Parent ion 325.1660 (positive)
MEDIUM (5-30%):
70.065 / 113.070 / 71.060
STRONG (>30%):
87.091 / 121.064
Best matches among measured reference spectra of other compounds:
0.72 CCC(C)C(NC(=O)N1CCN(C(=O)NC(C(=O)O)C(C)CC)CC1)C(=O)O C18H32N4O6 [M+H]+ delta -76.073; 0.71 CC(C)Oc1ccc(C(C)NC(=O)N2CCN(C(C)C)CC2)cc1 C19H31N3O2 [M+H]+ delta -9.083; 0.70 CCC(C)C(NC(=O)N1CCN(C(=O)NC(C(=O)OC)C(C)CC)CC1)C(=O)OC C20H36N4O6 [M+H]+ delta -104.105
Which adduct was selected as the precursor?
[M+H]+
Candidate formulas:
C9H22FN8O2P (0.0 ppm), C18H20N4O2 (+0.3 ppm), C10H22ClFN8O (-0.6 ppm), C10H21F5N4O2 (+0.8 ppm), C13H21ClN8 (+2.9 ppm); 17 CHNOPSFCl formulas within 5 ppm
Based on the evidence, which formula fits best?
C18H20N4O2
Which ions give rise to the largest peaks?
113.070 C5H9N2O+; 87.091 C4H11N2+; 70.065 C4H8N+
Functional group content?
urea; benzene ring; piperazine
Structure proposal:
O=C(Nc1ccccc1)N1CCN(C(=O)Nc2ccccc2)CC1
Identity:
1,4-Piperazinedicarboxanilide
Instrument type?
Orbitrap ID-X
CE:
NCE 60%
